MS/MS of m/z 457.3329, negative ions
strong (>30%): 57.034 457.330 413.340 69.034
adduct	[M-H]-
formula	C29H46O4
groups	carboxylic acid; ketone; alcohol; steroid-type tetracycle
smiles	CC(=O)C1CCC2(C(=O)O)CCC3(C)C(CCC4C5(C)CCC(O)C(C)(C)C5CCC43C)C12
name	Platanic acid
reported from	Melaleuca ericifolia, Melaleuca leucadendra
instrument	Orbitrap ID-X
collision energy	NCE 60
